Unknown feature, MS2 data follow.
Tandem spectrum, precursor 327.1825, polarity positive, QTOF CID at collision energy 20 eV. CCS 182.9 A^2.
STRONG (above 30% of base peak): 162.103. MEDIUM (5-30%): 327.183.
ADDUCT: [M+H]+
FORMULA: C18H22N4O2
GROUPS: amide, methoxy, tertiary amine, benzene ring, pyrrolidine, pyrimidine
SMILES: COc1ccc(C)cc1NC(=O)C1CCCN1Cc1ncccn1
